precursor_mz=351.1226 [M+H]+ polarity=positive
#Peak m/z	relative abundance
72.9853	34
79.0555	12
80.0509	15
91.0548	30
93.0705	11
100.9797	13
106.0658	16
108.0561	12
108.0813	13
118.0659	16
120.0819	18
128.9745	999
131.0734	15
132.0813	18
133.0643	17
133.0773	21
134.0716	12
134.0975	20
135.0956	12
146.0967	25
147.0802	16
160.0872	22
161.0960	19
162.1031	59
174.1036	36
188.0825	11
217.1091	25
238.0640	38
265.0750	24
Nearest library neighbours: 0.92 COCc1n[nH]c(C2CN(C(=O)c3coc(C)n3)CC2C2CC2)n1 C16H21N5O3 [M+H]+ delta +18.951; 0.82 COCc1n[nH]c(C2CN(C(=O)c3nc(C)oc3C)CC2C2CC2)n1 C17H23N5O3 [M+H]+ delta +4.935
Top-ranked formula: C16H19ClN4O3
Annotate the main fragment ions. 238.0640 C12H13ClNO2+, 162.1031 C9H12N3+, 128.9745 C5H2ClO2+
Identify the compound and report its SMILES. COCc1n[nH]c(C2CN(C(=O)c3ccc(Cl)o3)CC2C2CC2)n1
Name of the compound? 5-[(3R,4R)-1-(5-chlorofuran-2-carbonyl)-4-cyclopropylpyrrolidin-3-yl]-3-(methoxymethyl)-1H-1,2,4-triazole
Instrument: Bruker timsTOF Pro 2
Which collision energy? 40 eV
CCS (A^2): 182.0
